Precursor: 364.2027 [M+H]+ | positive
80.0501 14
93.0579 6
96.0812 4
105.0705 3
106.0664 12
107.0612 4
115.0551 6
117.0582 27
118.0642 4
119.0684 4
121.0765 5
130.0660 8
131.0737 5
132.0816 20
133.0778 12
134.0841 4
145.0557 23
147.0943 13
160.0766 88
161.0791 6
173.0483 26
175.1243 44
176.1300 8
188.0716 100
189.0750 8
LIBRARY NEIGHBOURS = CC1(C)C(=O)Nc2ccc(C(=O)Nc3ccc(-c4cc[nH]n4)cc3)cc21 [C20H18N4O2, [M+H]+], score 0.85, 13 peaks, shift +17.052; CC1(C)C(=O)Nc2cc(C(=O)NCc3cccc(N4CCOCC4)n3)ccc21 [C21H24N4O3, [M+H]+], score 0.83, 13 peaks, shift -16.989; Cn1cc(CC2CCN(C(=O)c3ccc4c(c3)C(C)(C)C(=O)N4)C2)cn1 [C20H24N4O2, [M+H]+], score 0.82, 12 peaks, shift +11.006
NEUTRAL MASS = 363.1947
CANDIDATE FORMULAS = C22H25N3O2 (+2.1 ppm), C19H29ClF3N (+3.7 ppm), C9H27F2N9O2S (-6.1 ppm); 43 CHNOPSFCl formulas within 10 ppm
FORMULA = C22H25N3O2
FRAGMENTS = 188.0716 C11H10NO2+; 175.1243 C11H15N2+; 173.0483 C10H7NO2+; 160.0766 C10H10NO+; 147.0943 C9H11N2+; 132.0816 C9H10N+; 117.0582 C8H7N+; 80.0501 C5H6N+
RDBE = 12
SMILES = CC1(C)C(=O)Nc2ccc(C(=O)N3CCCCCC3c3ccncc3)cc21
NAME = 3,3-dimethyl-5-[2-(pyridin-4-yl)azepane-1-carbonyl]-2,3-dihydro-1H-indol-2-one
INSTRUMENT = Bruker timsTOF Pro 2
COLLISION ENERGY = 60 eV
CCS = 199.3
